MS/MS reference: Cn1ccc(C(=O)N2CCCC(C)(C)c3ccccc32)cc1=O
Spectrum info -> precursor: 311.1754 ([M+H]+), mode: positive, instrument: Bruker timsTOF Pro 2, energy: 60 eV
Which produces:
strong (>30%): 109.0528
medium (5-30%): 239.1186 225.1031 211.0868 160.1127 145.0885 144.0813 142.0657 132.0818 130.0655 128.0506 123.0682 118.0656 117.0582 110.0603 108.0452 80.0500
weak (<5%): 160.0766 136.0406 131.0731
